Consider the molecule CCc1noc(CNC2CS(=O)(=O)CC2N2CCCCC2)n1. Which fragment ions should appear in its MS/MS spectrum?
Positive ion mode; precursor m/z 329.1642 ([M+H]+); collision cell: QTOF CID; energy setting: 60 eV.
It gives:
1) (138.1282 83)
2) (112.1126 100)
3) (110.0966 14)
4) (96.0808 16)
5) (86.0965 13)
6) (84.0807 27)
7) (82.0651 48)
8) (69.0700 13)
Ion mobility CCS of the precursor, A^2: 174.9
